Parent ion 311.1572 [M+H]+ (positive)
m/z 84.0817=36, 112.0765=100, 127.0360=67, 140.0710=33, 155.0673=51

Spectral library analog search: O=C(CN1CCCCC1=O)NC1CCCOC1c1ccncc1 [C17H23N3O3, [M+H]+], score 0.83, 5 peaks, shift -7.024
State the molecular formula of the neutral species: C16H20F2N2O2
Write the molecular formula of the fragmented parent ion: C16H21F2N2O2+
For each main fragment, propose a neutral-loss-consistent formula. 155.0673 C9H9F2+, 112.0765 C6H10NO+, 84.0817 C5H10N+
Translate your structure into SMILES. CC(C)(NC(=O)CN1CCCCC1=O)c1ccc(F)c(F)c1
Identity: N-[2-(3,4-difluorophenyl)propan-2-yl]-2-(2-oxopiperidin-1-yl)acetamide
Which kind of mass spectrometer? Bruker timsTOF Pro 2
Which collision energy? 40 eV
Collision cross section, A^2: 239.7
